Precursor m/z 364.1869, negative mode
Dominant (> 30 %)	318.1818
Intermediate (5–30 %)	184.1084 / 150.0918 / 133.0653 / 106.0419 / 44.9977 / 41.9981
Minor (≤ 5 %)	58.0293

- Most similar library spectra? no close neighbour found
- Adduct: [M+HCOO]-
- Which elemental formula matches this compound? C17H25N3O3
- Name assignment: 1-(1-acetylpiperidin-4-yl)-3-[1-(4-hydroxyphenyl)propan-2-yl]urea
- Inferred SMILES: CC(=O)N1CCC(NC(=O)NC(C)Cc2ccc(O)cc2)CC1
- Instrument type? Orbitrap ID-X
- Energy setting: NCE 15/20/60 merged
